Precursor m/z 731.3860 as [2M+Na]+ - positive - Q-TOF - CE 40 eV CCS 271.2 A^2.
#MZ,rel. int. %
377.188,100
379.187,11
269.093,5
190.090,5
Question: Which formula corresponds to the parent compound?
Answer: C18H30N2O3S
Question: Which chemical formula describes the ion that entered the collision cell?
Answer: C36H60N4NaO6S2+
Question: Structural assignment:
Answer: CCCS(=O)(=O)N1CCCCC1C(=O)N1CC2(CCC2)C1C1CC1
